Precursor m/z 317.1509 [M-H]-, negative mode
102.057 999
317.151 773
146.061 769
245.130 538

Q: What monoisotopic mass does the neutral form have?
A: 318.1580
Q: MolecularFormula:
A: C17H22N2O4
Q: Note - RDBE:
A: 8
Q: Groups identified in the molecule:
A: carboxylic acid; amide; lactam; benzene ring
Q: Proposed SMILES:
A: C(=O)(CCCN1C(=O)CCc2ccccc21)N(C)CCC(=O)O
Q: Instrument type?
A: Bruker timsTOF Pro 2
Q: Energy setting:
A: 20 eV
Q: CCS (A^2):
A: 176.7
